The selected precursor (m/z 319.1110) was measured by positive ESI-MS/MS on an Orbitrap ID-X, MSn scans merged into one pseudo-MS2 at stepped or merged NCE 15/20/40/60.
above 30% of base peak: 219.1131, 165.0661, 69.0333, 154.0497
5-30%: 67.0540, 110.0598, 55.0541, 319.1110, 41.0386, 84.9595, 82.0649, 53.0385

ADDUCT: [M+H]+
CANDIDATE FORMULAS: C16H18N2O3S (-0.3 ppm), C15H20ClFO4 (+1.0 ppm), C10H19N6O2PS (+3.0 ppm), C10H24Cl2N4OS (-3.3 ppm); 33 CHNOPSFCl formulas within 5 ppm
FORMULA: C16H18N2O3S
PRECURSOR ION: C16H19N2O3S+
FRAGMENTS: 219.1131 C12H15N2O2+; 165.0661 C8H9N2O2+; 69.0333 C4H5O+
SMILES: C1CC1c1cc(C(=O)N2CCC(Oc3ccsc3)CC2)no1
